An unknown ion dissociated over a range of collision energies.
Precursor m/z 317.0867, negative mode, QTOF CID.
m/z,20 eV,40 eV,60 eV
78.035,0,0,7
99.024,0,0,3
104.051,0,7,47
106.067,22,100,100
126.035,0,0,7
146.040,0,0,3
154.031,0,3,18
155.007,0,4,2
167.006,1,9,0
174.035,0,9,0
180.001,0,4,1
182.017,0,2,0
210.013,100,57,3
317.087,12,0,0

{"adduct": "[M-H]-", "fragments": "210.013 C10H6ClFNO-, 154.031 C10H4NO-, 104.051 C7H6N-", "formula": "C17H16ClFN2O", "smiles": "c1cc(C2CC2NC(=O)C(C)c2ccncc2)cc(F)c1Cl", "name": "N-[(1R,2S)-2-(4-chloro-3-fluorophenyl)cyclopropyl]-2-(pyridin-4-yl)propanamide"}
